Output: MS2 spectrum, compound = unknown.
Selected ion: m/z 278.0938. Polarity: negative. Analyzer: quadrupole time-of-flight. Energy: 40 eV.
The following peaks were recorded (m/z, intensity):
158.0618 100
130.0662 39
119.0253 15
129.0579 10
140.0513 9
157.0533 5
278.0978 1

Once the [M-H]- adduct is accounted for, M = 278.0938 + 1.0073 = 279.1011 Da.
Formula: C16H13N3O2, +1.1 ppm, RDBE 12 (one of 26 candidates at 10 ppm).
Diagnostic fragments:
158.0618 C10H8NO-, loss of C6H4N2O
140.0513 C10H6N-, loss of C6H6N2O2
130.0662 C9H8N-, loss of C7H4N2O2
129.0579 C9H7N-, loss of C7H5N2O2
119.0253 C6H3N2O-, loss of C10H9NO
Fragment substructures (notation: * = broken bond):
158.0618 *c1ccc(-c2ccco2)nc1C
119.0253 *C(=O)Nc1cccnc1
With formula C16H13N3O2, the structure that explains the spectrum is Cc1nc(-c2ccco2)ccc1C(=O)Nc1cccnc1.
